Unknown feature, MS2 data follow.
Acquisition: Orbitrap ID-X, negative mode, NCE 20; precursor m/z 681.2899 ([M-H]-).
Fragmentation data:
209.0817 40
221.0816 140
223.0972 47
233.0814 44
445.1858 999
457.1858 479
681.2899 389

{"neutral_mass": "682.2989", "fragments": "457.1858 C25H29O8-; 445.1858 C24H29O8-; 233.0814 C13H13O4-; 223.0972 C12H15O4-; 221.0816 C12H13O4-", "formula": "C37H46O12", "rdbe": "15", "smiles": "c1(C(=O)CCC)c(O)c(Cc2c(O)c(Cc3c(O)c(C)c(OC)c(C(=O)CCC)c3O)c(O)c(C(=O)C(C)CC)c2O)c(O)c(C)c1OC", "name": "Agrimol B"}
